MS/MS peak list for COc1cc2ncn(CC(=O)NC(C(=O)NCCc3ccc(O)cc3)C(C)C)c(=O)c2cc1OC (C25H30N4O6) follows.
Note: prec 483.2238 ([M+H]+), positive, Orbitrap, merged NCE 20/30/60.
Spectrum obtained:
**<5%** 190.050 [C10H8NO3+]	237.087
**5-30%** 121.065 [C8H9O+]	207.077 [C10H11N2O3+]	318.145 [C16H20N3O4+]	346.140 [C17H20N3O5+]
**>30%** 189.066 [C10H9N2O2+]	219.076 [C11H11N2O3+]	247.071 [C12H11N2O4+]
